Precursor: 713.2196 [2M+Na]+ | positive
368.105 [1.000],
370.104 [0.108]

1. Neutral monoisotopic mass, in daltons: 345.1147
2. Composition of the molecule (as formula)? C17H19N3O3S
3. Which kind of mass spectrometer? Bruker timsTOF Pro 2
4. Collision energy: stepped 20/40/60 eV
5. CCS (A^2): 258.6
